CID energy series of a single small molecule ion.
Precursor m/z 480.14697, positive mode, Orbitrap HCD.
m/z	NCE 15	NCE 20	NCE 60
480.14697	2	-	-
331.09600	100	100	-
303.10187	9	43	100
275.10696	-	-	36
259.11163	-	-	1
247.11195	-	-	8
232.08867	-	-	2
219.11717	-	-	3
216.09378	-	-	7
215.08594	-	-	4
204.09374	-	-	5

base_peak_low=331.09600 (C21H15O4+); base_peak_high=303.10187 (C20H15O3+)
Q: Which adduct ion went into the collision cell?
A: [M+H]+
Q: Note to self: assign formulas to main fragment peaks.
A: 331.09600 C21H15O4+; 303.10187 C20H15O3+; 275.10696 C19H15O2+
Q: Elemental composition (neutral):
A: C26H25NO6S
Q: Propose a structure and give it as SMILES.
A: CSCCC(NC(=O)Cc1c(C)c2cc3c(-c4ccc(C)cc4)coc3cc2oc1=O)C(=O)O
Q: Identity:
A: EiM07-29218
